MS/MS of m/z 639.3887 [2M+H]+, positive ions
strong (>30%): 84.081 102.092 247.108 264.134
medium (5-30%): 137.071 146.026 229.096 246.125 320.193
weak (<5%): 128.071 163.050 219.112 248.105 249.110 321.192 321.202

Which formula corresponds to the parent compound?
C17H25N3O3
Identify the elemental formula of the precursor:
C34H51N6O6+
Key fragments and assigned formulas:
264.134 C13H18N3O3+; 247.108 C13H15N2O3+; 246.125 C13H16N3O2+; 102.092 C5H12NO+; 84.081 C5H10N+
How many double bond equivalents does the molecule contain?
7
Tentative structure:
CC(C)(C)NC(=O)c1cccc(NC(=O)N2CCCC(O)C2)c1
Name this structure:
N-[3-(tert-butylcarbamoyl)phenyl]-3-hydroxypiperidine-1-carboxamide
Which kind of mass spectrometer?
Bruker timsTOF Pro 2
Which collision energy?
60 eV
Collision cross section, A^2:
251.4
